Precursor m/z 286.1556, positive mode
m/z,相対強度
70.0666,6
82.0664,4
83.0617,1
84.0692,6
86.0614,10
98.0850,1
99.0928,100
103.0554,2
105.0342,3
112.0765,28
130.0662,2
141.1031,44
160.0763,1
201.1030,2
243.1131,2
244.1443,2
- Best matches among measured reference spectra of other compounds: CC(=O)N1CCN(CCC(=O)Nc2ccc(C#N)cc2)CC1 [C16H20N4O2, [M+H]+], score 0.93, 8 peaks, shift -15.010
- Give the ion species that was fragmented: [M+H]+
- Mass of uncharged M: 285.1477
- Elemental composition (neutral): C16H19N3O2
- What's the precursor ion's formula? C16H20N3O2+
- Structure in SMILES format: N1(Cc2cc(-c3ccccc3)on2)CCN(C(C)=O)CC1
- MS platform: Bruker timsTOF Pro 2
- Which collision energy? 40 eV
- Collision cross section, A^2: 173.5
